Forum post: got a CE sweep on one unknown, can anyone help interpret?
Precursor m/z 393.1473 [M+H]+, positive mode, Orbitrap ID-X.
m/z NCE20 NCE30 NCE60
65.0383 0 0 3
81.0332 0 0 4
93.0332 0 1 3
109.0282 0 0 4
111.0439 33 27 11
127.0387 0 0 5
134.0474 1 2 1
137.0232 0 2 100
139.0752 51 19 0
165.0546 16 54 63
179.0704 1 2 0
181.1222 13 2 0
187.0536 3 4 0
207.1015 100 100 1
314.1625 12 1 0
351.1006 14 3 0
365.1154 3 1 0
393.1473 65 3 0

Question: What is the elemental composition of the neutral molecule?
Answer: C19H24N2O5S
Question: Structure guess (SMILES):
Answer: CCCOc1ccc(C(=O)Nc2cccc(NS(C)(=O)=O)c2)cc1OCC
